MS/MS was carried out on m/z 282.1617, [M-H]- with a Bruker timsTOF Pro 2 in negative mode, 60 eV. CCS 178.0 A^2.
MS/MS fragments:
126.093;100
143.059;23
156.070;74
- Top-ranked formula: C17H21N3O
- Top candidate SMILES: O=C(CC1CCCC1)NCc1ncc(-c2ccccc2)[nH]1
